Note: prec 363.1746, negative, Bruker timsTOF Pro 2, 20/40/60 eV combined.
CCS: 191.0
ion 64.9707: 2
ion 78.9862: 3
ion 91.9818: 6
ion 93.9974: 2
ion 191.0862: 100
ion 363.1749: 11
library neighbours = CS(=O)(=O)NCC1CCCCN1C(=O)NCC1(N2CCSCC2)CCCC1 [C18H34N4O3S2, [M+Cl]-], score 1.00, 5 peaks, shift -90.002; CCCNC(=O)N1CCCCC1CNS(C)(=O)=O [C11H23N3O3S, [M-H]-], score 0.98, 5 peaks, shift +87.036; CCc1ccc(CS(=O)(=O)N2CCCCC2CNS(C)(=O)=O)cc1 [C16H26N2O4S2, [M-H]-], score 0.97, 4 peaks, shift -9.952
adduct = [M-H]-
formula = C19H28N2O3S
fragments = 191.0862 C7H15N2O2S-; 91.9818 CH2NO2S-; 78.9862 CH3O2S-
smiles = CS(=O)(=O)NCC1CCCCN1C(=O)Cc1ccc2c(c1)CCCC2
